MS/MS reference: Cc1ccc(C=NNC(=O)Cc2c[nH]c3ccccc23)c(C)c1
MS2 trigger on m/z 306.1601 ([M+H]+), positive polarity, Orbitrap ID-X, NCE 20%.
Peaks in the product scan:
306.160 Th, 98 "C19H20N3O+"
175.087 Th, 9 "C10H11N2O+"
173.071 Th, 52 "C10H9N2O+"
158.060 Th, 17 "C10H8NO+"
149.107 Th, 87 "C9H13N2+"
134.096 Th, 25 "C9H12N+"
132.081 Th, 34 "C9H10N+"
130.065 Th, 100 "C9H8N+"
